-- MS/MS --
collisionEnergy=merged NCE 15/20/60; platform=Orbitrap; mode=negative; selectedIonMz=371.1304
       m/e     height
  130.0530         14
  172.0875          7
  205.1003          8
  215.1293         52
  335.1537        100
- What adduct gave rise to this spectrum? [M+Cl]-
- Identify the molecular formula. C16H24N4O2S
- Formula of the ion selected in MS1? C16H24ClN4O2S-
- Identify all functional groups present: tertiary amine, sulfonamide, benzene ring, piperazine, imidazole
- Report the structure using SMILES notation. CCCCS(=O)(=O)N1CCN(Cc2nc3ccccc3[nH]2)CC1
